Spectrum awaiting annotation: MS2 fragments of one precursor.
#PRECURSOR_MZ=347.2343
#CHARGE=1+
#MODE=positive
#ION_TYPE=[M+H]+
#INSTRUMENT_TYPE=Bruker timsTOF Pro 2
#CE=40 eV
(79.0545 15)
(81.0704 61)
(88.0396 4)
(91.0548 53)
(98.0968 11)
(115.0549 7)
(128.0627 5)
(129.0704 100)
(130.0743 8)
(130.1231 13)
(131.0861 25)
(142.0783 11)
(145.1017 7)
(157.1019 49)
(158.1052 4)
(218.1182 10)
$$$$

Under [M+H]+, neutral M equals 347.2343 - 1.0073 = 346.2270 Da.
Candidate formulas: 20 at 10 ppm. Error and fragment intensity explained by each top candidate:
C18H27FN6 -3.2 ppm, 90%
C20H30N2O3 +4.0 ppm, 99%
C25H30O -7.6 ppm, 87%
C13H27FN8O2 +8.4 ppm, 48%
C18H27FN6 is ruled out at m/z 218.1182, a fragment that C20H30N2O3 explains as C13H16NO2+.
We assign C20H30N2O3, which fits the MS/MS peaks best (+4.0 ppm; RDBE = 7).
Peak-by-peak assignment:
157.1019 C12H13+, loss of C8H18N2O3
131.0861 C10H11+, loss of C10H20N2O3
129.0704 C10H9+, loss of C10H22N2O3
91.0548 C7H7+, loss of C13H24N2O3
81.0704 C6H9+, loss of C14H22N2O3
Which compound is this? 3-{[1-(methoxymethyl)cyclobutyl]methyl}-1-[(4-phenyloxan-4-yl)methyl]urea, C20H30N2O3, SMILES COCC1(CNC(=O)NCC2(c3ccccc3)CCOCC2)CCC1.
